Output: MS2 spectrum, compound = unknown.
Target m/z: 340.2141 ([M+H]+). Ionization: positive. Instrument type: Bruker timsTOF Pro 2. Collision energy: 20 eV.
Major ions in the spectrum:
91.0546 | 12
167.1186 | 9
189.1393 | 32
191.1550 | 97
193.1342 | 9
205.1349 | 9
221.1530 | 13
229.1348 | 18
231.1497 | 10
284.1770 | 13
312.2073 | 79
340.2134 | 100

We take [M+H]+, so the intact neutral weighs 340.2141 - 1.0073 = 339.2068 Da.
With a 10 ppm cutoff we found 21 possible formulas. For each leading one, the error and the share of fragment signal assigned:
C16H26FN5O2 -0.7 ppm, 94%
C11H27ClFN9 +1.8 ppm, 90%
C17H30N3O2P -2.2 ppm, 63%
C19H25N5O +2.7 ppm, 100%
C16H29N5OS -7.2 ppm, 63%
Formula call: C19H25N5O | +2.7 ppm | RDBE 10
Assign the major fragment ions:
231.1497 C14H19N2O+, loss of C5H7N3
229.1348 C14H17N2O+, loss of C5H9N3
205.1349 C12H17N2O+, loss of C7H9N3
191.1550 C12H19N2+, loss of C7H7N3O
189.1393 C12H17N2+, loss of C7H9N3O
91.0546 C7H7+, loss of C12H19N5O; benzyl/tropylium
Which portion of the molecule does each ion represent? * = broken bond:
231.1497 *CC(=O)N1CCCN(Cc2ccccc2)CC1
229.1348 *CC(=O)N1CCCN(Cc2ccccc2)CC1
191.1550 *N1CCCN(Cc2ccccc2)CC1
189.1393 *N1CCCN(Cc2ccccc2)CC1
Taken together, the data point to 1-(4-benzyl-1,4-diazepan-1-yl)-2-(4-cyclopropyl-1H-1,2,3-triazol-1-yl)ethan-1-one (C19H25N5O; O=C(Cn1cc(C2CC2)nn1)N1CCCN(Cc2ccccc2)CC1).
